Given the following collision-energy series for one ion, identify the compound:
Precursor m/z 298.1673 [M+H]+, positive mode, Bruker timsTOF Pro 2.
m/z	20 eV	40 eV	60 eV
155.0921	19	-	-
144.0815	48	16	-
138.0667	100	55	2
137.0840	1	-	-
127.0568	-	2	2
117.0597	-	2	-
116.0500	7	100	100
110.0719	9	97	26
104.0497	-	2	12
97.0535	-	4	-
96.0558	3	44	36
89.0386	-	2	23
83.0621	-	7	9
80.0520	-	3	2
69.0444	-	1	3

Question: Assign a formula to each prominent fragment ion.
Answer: 155.0921 C6H11N4O+; 144.0815 C10H10N+; 138.0667 C6H8N3O+; 110.0719 C5H8N3+; 104.0497 C7H6N+; 96.0558 C4H6N3+
Question: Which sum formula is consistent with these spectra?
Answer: C16H19N5O
Question: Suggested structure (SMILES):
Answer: C(#N)c1cccc(C(C)(C)NC(=O)CCc2cnn(C)n2)c1
